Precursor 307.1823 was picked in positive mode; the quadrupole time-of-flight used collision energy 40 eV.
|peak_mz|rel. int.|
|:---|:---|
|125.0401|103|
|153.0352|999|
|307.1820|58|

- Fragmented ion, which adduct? [M+H]+
- Determine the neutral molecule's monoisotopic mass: 306.1744
- Precursor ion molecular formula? C17H24FN2O2+
- Main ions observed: 153.0352 C8H6FO2+; 125.0401 C7H6FO+
- Which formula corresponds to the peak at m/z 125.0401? C7H6FO+
- Fragment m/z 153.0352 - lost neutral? C9H18N2
- Molecular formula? C17H23FN2O2
- Calculate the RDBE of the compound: 7
- Does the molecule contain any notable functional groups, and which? amide, methoxy, secondary amine, benzene ring, piperidine, aryl fluoride
- Putative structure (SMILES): c1cc(F)c(OC)cc1C(=O)N1CCC2(CCNCC2)CC1
